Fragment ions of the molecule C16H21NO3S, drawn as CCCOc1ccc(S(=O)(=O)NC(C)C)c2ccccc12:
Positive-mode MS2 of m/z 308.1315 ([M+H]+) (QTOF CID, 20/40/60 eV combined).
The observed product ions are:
m/z	RA [%]	Ion
251.054	2.6
250.057	3.4
249.059	47.5	C13H13O3S+
201.091	31.3
185.097	68.8	C13H13O+
159.045	100.0
143.050	92.0	C10H7O+
131.050	22.7
115.055	77.7	C9H7+
105.034	11.6
103.055	17.6
89.038	4.8
77.039	4.0	C6H5+
Ion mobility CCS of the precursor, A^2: 170.9
